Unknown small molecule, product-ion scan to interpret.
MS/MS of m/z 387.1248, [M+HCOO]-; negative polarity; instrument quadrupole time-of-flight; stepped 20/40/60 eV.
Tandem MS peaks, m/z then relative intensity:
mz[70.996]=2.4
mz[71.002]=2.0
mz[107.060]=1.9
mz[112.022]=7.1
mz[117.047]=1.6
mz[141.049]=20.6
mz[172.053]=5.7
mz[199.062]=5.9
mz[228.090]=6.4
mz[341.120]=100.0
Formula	C16H18N6OS
Groups	urea; benzene ring; thiazole
Smiles	c1ncnn1-c1cccc(CNC(=O)NCc2sc(C)nc2C)c1
